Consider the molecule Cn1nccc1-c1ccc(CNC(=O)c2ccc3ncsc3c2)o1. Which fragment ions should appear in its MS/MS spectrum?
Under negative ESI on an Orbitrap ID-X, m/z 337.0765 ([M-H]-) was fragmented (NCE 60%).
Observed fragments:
41.0028 = 5%
41.9981 = 100%
54.0344 = 4%
57.9752 = 4%
65.0027 = 4%
81.0453 = 4%
92.0136 = 7%
105.0452 = 7%
134.0063 = 66%
147.0557 = 6%
174.0665 = 13%
177.0119 = 12%
201.0126 = 4%
